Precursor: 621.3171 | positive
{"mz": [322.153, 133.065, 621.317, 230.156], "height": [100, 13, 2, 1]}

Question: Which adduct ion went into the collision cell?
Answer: [2M+Na]+
Question: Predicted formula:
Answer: C17H21N3O2
Question: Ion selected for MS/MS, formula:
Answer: C34H42N6NaO4+
Question: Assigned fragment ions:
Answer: 322.153 C17H21N3NaO2+, 133.065 C9H9O+
Question: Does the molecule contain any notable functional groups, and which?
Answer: amide; benzene ring
Question: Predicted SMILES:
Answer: CCc1ccccc1C(=O)N1CCCCCC1c1ncon1
Question: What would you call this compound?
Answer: 1-(2-ethylbenzoyl)-2-(1,2,4-oxadiazol-3-yl)azepane
Question: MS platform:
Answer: Bruker timsTOF Pro 2
Question: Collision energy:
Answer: stepped 20/40/60 eV
Question: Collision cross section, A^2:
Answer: 242.4
